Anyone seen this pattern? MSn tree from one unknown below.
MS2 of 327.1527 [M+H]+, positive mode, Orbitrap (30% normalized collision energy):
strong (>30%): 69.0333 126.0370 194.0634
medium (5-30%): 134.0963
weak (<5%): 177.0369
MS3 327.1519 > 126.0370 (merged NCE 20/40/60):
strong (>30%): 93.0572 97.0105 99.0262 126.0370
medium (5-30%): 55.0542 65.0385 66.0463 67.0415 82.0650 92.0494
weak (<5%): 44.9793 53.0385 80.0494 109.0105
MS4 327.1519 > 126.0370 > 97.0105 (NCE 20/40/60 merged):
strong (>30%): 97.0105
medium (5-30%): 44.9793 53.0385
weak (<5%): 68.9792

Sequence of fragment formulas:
C19H23N2OS+ -(C13H15NO)-> C6H8NS+ -(CH3N)-> C5H5S+
Neutral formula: C19H22N2OS. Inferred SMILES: O=C(NCC(c1ccsc1)N1CCc2ccccc2C1)C1CC1.
